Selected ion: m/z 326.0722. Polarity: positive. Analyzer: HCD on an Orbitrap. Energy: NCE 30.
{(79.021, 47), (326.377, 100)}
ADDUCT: [M+Na]+
FORMULA: C12H12F3N3O3
RDBE: 7
